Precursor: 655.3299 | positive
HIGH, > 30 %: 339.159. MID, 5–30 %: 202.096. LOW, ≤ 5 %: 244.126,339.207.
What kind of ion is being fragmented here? [2M+Na]+
Neutral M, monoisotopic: 316.1699
Neutral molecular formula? C17H21FN4O
Parent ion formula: C34H42F2N8NaO2+
MS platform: Bruker timsTOF Pro 2
Energy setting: 60 eV
CCS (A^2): 232.2
